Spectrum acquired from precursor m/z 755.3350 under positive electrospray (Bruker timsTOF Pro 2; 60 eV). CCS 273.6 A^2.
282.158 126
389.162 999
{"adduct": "[2M+Na]+", "formula": "C17H26N4O3S", "fragments": "389.162 C17H26N4NaO3S+; 282.158 C15H21N3NaO+", "groups": "amide; sulfonamide; pyrazole", "smiles": "Cn1ncc2c1CCN(S(C)(=O)=O)C2C(=O)NCC1(CC2CC2)CC1"}
